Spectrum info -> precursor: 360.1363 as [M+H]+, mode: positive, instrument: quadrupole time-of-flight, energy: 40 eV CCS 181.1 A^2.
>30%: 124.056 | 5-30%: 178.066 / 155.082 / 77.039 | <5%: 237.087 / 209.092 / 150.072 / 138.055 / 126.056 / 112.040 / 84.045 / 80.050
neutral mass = 359.1281
formula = C18H18FN3O4
precursor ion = C18H19FN3O4+
groups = amide, lactam, alcohol, benzene ring, aryl fluoride
smiles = O=C(C1CC(=O)N(c2ccccc2F)C1)N1CC(c2cc(CO)on2)C1
